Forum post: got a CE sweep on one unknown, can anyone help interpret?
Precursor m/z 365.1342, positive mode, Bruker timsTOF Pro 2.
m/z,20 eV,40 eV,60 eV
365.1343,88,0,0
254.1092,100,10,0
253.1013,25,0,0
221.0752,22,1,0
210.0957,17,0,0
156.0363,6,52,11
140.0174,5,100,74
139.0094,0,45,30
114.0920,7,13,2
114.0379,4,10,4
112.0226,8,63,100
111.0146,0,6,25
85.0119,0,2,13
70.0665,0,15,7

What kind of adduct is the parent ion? [M+H]+
Which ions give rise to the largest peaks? 114.0920 C6H12NO+; 70.0665 C4H8N+
Molecular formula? C18H21FN2O3S
Can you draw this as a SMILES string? COCC(NC(=O)c1sc(COc2ccc(F)cc2)nc1C)C1CC1
